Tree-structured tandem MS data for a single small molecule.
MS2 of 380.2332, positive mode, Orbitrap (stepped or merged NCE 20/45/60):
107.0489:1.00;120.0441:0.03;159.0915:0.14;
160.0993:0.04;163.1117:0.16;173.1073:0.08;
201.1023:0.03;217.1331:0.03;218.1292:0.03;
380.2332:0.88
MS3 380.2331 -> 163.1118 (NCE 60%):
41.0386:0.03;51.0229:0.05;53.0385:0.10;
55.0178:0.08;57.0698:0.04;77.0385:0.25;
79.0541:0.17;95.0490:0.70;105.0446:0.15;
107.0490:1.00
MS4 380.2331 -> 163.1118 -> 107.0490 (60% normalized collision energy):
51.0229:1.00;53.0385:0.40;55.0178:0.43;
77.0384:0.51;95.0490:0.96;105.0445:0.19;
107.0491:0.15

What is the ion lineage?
C23H30N3O2+ -(C12H15N3O)-> C11H15O+ -(C4H8)-> C7H7O+
- Note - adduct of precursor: [M+H]+
- Anyone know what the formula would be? C23H29N3O2
- Best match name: N-[(4-BUTOXYPHENYL)METHYL]-3-(2-ETHYL-1H-1,3-BENZODIAZOL-5-YL)PROPANAMIDE
- Structure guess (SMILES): CCCCOc1ccc(CNC(=O)CCc2ccc3nc(CC)[nH]c3c2)cc1
